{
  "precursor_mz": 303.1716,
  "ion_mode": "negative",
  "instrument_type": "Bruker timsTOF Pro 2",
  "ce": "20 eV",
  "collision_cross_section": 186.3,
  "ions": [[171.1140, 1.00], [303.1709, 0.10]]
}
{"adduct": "[M-H]-", "formula": "C17H24N2O3", "fragments": "171.1140 C8H15N2O2-", "groups": "carboxylic acid, amide, tertiary amine, benzene ring, piperazine", "smiles": "CCC(C(=O)O)N1CCN(C(=O)Cc2ccc(C)cc2)CC1", "name": "2-{4-[2-(4-methylphenyl)acetyl]piperazin-1-yl}butanoic acid"}
